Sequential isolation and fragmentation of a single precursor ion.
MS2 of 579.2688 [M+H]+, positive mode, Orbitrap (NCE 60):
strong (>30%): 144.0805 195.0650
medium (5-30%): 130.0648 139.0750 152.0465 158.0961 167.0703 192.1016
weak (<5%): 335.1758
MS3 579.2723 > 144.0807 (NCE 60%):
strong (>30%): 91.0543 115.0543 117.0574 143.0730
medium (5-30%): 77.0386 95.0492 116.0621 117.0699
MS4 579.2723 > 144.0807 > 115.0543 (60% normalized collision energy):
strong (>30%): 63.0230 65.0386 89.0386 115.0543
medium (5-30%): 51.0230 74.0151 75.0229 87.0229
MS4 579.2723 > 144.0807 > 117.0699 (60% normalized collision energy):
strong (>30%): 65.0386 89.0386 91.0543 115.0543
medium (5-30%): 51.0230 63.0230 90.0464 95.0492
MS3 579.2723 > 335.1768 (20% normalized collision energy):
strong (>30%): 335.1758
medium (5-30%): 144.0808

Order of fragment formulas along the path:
C32H39N2O8+ -(C22H29NO8)-> C10H10N+ -(CH3N)-> C9H7+
C32H39N2O8+ -(C22H29NO8)-> C10H10N+ -(CHN)-> C9H9+
C32H39N2O8+ -(C11H16O6)-> C21H23N2O2+
Q: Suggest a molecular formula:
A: C32H38N2O8
Q: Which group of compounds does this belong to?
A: Alkaloids and derivatives > Yohimbine alkaloids
Q: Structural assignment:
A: COC(=O)C1C2CC3c4[nH]c5ccccc5c4CCN3CC2CC(OC(=O)c2cc(OC)c(OC)c(OC)c2)C1OC
Q: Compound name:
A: Deserpidine
